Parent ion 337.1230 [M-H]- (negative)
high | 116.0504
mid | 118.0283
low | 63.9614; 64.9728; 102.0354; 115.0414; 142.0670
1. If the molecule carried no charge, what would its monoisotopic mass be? 338.1300
2. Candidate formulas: C16H22N2O4S (+0.7 ppm), C15H27ClO4S (-4.7 ppm), C20H14N6 (+6.7 ppm), C18H20F2O4 (-8.0 ppm), C13H26N2O4S2 (-9.2 ppm); 67 CHNOPSFCl formulas within 10 ppm
3. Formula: C16H22N2O4S
4. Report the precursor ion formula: C16H21N2O4S-
5. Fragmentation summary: 116.0504 C8H6N-, 102.0354 C7H4N-, 63.9614 O2S-
6. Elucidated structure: COCC1CN(S(=O)(=O)Cc2cccc(C#N)c2)CC(C)(C)O1
7. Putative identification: 3-({[6-(methoxymethyl)-2,2-dimethylmorpholin-4-yl]sulfonyl}methyl)benzonitrile
8. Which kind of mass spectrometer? Bruker timsTOF Pro 2
9. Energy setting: 60 eV
10. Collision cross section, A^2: 179.8
